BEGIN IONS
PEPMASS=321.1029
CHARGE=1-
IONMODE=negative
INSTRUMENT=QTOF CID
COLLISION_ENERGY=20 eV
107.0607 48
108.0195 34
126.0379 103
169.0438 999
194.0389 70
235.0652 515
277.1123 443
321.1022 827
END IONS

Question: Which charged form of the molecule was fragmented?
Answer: [M-H]-
Question: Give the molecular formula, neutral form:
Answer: C14H18N4O3S
Question: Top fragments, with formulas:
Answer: 277.1123 C13H17N4OS-; 235.0652 C10H11N4OS-; 169.0438 C7H9N2OS-; 126.0379 C6H8NS-; 108.0195 C4H2N3O-; 107.0607 C6H7N2-
Question: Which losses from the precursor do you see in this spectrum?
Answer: CO2 (carbon dioxide) to 277.1123
Question: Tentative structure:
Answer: CCc1nc(C)c(C(=O)Nc2ccn(C(C)(C)C(=O)O)n2)s1
